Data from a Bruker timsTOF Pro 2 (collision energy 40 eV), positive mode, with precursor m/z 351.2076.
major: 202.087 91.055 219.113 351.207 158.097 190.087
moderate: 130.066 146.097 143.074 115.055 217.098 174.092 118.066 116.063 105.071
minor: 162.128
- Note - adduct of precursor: [M+H]+
- Formula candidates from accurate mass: C22H26N2O2 (+2.6 ppm), C14H27F5N2O2 (+3.0 ppm), C19H30N2O2S (-7.1 ppm), C15H31FN4S2 (+8.3 ppm); 32 CHNOPSFCl formulas within 10 ppm
- Formula: C22H26N2O2
- Which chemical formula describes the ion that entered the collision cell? C22H27N2O2+
- Detected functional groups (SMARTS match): tertiary amine, carbamate, benzene ring
- Name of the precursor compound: 3-[2-(2-methyl-3-phenylpropyl)-1,2,3,4-tetrahydroisoquinolin-5-yl]-1,3-oxazolidin-2-one
- Which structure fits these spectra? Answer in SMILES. CC(Cc1ccccc1)CN1CCc2c(cccc2N2CCOC2=O)C1
